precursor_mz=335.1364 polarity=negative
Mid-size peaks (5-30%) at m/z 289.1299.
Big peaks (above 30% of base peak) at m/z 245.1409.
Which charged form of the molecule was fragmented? [M+HCOO]-
Formulas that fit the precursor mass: C14H18N4O3 (+1.1 ppm), C12H20F2N4S (+1.8 ppm), C12H23N2O4P (-4.6 ppm); 10 CHNOPSFCl formulas within 5 ppm
Elemental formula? C14H18N4O3
Top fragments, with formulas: 289.1299 C14H17N4O3-, 245.1409 C13H17N4O-
Rings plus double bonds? 8
Give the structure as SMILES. O=C(O)c1cn(C2CCN(C(=O)C3CC=CCC3)C2)nn1
Instrument: Orbitrap ID-X
CE: NCE 15
